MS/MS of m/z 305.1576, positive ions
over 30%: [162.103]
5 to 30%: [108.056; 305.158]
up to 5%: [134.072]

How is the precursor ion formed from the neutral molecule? [M+H]+
Neutral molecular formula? C16H18F2N4
What's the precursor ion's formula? C16H19F2N4+
Can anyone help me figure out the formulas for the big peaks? 162.103 C9H12N3+; 108.056 C5H6N3+
Annotated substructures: secondary amine, benzene ring, piperidine, pyrimidine, aryl fluoride
Structure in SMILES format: Fc1ccc(F)c(CNC2CCN(c3ncccn3)CC2)c1
Instrument: Bruker timsTOF Pro 2
CE: 20 eV
Collision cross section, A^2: 169.3
